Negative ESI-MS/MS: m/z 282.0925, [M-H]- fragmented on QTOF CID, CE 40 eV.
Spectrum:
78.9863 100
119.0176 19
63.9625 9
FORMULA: C12H17N3O3S
SMILES: CC(C)c1ncc(NC(=O)C2(S(C)(=O)=O)CC2)cn1
